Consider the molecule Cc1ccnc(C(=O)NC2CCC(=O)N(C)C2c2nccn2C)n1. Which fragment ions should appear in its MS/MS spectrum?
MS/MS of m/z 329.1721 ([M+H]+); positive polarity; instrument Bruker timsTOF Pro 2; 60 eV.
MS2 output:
83.062	251 [C4H7N2+]
93.046	896 [C5H5N2+]
95.062	259 [C5H7N2+]
107.062	127 [C6H7N2+]
109.077	148 [C6H9N2+]
121.077	127 [C7H9N2+]
133.077	446 [C8H9N2+]
134.074	291
146.072	271 [C8H8N3+]
148.088	179 [C8H10N3+]
160.088	127 [C9H10N3+]
161.070	147 [C9H9N2O+]
162.067	181 [C8H8N3O+]
176.083	1000 [C9H10N3O+]
187.099	444 [C10H11N4+]
204.078	330 [C10H10N3O2+]
Ion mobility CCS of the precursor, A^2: 179.4
